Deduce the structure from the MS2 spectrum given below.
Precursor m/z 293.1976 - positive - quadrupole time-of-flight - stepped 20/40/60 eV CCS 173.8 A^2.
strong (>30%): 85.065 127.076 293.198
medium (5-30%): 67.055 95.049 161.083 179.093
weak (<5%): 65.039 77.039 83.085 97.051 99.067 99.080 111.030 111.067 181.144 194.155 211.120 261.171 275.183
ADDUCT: [M+H]+
FORMULA: C15H24N4O2
NAME: N-(1-cyclohexyl-1H-1,2,4-triazol-3-yl)-1-(2-methoxyethyl)cyclopropane-1-carboxamide
SMILES: C1(n2cnc(NC(=O)C3(CCOC)CC3)n2)CCCCC1
